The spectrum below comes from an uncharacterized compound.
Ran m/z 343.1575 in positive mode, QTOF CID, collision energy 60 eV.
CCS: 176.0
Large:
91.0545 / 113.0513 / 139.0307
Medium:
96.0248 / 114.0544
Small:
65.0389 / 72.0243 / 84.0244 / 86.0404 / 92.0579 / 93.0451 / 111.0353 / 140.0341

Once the [M+H]+ adduct is accounted for, M = 343.1575 - 1.0073 = 342.1502 Da.
Taking C18H19FN4O2 from the 54 candidates at 10 ppm (+3.0 ppm error, RDBE 11).
Product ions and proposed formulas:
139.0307 C6H4FN2O+, loss of C12H16N2O
113.0513 C5H6FN2+, loss of C13H14N2O2
96.0248 C5H3FN+, loss of C13H17N3O2
93.0451 C5H5N2+, loss of C13H15FN2O2
91.0545 C7H7+, loss of C11H13FN4O2; benzyl/tropylium
The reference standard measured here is 3-[(1-benzyl-5-oxopyrrolidin-3-yl)methyl]-1-(3-fluoropyridin-4-yl)urea, C18H19FN4O2, O=C(NCC1CC(=O)N(Cc2ccccc2)C1)Nc1ccncc1F.
